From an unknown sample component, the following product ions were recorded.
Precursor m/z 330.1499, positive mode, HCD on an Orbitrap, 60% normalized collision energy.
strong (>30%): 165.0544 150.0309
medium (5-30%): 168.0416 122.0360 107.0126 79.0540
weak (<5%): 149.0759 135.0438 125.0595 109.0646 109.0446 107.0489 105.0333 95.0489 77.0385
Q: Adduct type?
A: [M+H]+
Q: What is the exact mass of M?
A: 329.1427
Q: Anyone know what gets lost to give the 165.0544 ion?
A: C10H12FN
Q: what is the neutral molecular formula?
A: C19H20FNO3
Q: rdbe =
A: 10
Q: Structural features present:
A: amide; methoxy; benzene ring; pyrrolidine; aryl fluoride
Q: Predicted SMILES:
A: COc1cccc(OC)c1C(=O)N1CCC(c2cccc(F)c2)C1
